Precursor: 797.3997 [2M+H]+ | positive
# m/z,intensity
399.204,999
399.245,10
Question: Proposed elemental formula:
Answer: C21H26N4O4
Question: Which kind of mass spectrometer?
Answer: Bruker timsTOF Pro 2
Question: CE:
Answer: 20 eV
Question: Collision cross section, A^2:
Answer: 292.2
